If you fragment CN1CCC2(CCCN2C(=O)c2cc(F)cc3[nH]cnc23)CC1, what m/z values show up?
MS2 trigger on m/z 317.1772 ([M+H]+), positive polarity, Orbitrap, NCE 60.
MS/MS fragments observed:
44.049 <248> C2H6N+; 55.054 <39> C4H7+; 67.054 <196> C5H7+; 70.065 <52> C4H8N+; 93.070 <38> C7H9+; 95.085 <210> C7H11+; 96.080 <54> C6H10N+; 135.035 <35> C7H4FN2+; 153.046 <35>; 163.030 <131> C8H4FN2O+; 163.042 <51>; 181.041 <999>
